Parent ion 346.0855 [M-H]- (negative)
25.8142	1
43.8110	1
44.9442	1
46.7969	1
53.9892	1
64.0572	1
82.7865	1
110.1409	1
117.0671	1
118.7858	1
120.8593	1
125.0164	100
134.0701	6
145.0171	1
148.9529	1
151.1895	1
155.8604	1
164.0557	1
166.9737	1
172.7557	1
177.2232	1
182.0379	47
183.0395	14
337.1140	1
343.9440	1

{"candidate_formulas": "C18H18ClNO4 (+1.0 ppm), C11H12F3N7O3 (-7.5 ppm), C14H14ClN7O2 (+8.7 ppm); 85 CHNOPSFCl formulas within 10 ppm", "formula": "C18H18ClNO4", "rdbe": "10", "groups": "carboxylic acid, amide, benzene ring, aryl chloride", "smiles": "Cc1ccc(C(=O)N(C)Cc2ccc(OCC(=O)O)cc2)cc1Cl", "name": "2-(4-{[1-(3-chloro-4-methylphenyl)-N-methylformamido]methyl}phenoxy)acetic acid", "instrument": "Bruker timsTOF Pro 2", "collision_energy": "60 eV", "ccs": "177.6"}
